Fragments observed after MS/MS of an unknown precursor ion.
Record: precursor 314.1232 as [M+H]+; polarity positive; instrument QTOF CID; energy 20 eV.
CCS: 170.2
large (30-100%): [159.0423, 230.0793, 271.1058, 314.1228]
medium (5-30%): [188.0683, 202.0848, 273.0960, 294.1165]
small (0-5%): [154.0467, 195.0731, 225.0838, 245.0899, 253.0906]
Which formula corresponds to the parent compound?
C13H14F3N5O
Assigned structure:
Cc1nnnn1CC(=O)N(C)Cc1cccc(C(F)(F)F)c1
